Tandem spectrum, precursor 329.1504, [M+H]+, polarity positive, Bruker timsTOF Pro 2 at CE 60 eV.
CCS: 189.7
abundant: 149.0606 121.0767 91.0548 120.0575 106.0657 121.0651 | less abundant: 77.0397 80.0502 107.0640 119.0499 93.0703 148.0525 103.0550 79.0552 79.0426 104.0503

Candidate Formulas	C11H26ClN4O3P (+0.1 ppm), C15H21FN2O5 (-1.0 ppm), C10H22ClFN6O3 (+1.6 ppm), C18H20N2O4 (+2.5 ppm), C15H24ClF3O2 (+4.4 ppm); 51 CHNOPSFCl formulas within 10 ppm
Formula	C18H20N2O4
Precursor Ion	C18H21N2O4+
Fragments	149.0606 C9H9O2+; 121.0767 C7H9N2+; 121.0651 C8H9O+; 120.0575 C8H8O+; 106.0657 C7H8N+; 91.0548 C7H7+; 80.0502 C5H6N+; 77.0397 C6H5+
Diagnostic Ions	77.0397 = phenyl
Rdbe	10
Groups	carboxylic acid, amide, benzene ring, pyridine
Smiles	Cc1cc(C(=O)NC(C)c2cccnc2)cc(C)c1OCC(=O)O
Name	2-(2,6-dimethyl-4-{[1-(pyridin-3-yl)ethyl]carbamoyl}phenoxy)acetic acid
